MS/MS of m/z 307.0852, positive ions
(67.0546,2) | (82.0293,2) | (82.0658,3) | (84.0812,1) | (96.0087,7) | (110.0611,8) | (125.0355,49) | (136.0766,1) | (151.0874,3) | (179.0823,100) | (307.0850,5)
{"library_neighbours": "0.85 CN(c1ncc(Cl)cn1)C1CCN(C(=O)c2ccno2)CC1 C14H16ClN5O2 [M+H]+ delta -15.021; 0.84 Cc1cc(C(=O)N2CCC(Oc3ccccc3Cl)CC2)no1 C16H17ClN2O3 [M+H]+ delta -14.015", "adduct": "[M+H]+", "formula": "C15H15ClN2O3", "fragments": "179.0823 C9H11N2O2+, 151.0874 C8H11N2O+, 110.0611 C6H8NO+, 96.0087 C4H2NO2+, 82.0658 C5H8N+", "groups": "amide, benzene ring, piperidine, aryl chloride", "smiles": "O=C(c1ccon1)N1CCC(Oc2ccccc2Cl)CC1", "instrument": "Bruker timsTOF Pro 2", "collision_energy": "20 eV", "ccs": "167.0"}
